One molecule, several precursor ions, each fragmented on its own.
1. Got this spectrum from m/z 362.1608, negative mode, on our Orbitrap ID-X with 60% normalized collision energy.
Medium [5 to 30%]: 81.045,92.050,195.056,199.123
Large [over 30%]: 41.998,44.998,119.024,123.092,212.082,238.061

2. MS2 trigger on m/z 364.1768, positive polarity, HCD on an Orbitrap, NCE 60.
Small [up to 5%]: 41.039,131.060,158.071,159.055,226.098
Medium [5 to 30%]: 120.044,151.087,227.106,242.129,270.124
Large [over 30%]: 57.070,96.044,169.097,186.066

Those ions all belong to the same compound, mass 363.1681 from 362.1608 as [M-H]-, 363.1695 from 364.1768 as [M+H]+.
Formula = C20H21N5O2
Fragments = from the [M+H]+ precursor, 270.124 C15H16N3O2+; 186.066 C10H8N3O+; 151.087 C8H11N2O+; 120.044 C7H6NO+; 57.070 C4H9+
Smiles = CC(C)(C)c1cc(C(=O)Nc2cccc(C(=O)Nc3ccncc3)c2)n[nH]1
